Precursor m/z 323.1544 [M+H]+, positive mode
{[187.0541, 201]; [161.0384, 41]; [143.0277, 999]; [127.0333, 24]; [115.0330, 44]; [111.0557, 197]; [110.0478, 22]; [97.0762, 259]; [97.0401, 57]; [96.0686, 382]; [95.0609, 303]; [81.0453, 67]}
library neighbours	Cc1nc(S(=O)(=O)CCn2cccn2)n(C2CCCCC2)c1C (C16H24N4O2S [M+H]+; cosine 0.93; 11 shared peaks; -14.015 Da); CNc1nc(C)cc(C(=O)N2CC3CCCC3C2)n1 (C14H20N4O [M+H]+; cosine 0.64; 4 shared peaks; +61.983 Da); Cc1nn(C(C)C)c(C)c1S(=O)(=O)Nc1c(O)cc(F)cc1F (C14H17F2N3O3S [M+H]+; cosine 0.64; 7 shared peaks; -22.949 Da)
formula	C15H22N4O2S
groups	sulfone; imidazole; pyrazole
smiles	Cc1nc(S(=O)(=O)CCn2cccn2)n(C2CCCC2)c1C
name	1-cyclopentyl-4,5-dimethyl-2-[2-(1H-pyrazol-1-yl)ethanesulfonyl]-1H-imidazole
instrument	Bruker timsTOF Pro 2
collision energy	60 eV
ccs	170.9
